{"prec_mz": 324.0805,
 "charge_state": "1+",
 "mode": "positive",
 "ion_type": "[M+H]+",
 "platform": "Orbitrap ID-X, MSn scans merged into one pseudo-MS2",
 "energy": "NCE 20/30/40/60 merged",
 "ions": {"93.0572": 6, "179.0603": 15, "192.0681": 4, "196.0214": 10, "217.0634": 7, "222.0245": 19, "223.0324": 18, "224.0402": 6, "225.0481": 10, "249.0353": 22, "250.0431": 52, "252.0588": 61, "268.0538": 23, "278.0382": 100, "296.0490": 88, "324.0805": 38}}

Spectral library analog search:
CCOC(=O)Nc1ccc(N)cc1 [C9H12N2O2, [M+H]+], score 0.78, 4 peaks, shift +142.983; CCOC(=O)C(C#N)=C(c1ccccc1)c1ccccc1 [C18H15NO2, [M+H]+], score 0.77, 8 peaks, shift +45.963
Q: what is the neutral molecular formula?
C17H13N3O2S
Ion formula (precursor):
C17H14N3O2S+
Losses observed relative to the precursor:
C2H4 (ethylene) to 296.0490; C2H6O (ethanol) to 278.0382
Inferred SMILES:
CCOC(=O)c1sc2nccc3c2c1N=CN3c1ccccc1
